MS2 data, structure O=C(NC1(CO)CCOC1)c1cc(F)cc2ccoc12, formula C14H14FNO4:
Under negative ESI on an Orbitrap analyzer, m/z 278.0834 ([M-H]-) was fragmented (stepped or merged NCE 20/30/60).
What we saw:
m/z 278.0833,1.00; 258.0767,0.04; 248.0724,0.08; 218.0619,0.06; 179.0141,0.03; 142.0507,0.31; 135.0251,0.39; 41.9982,0.30.
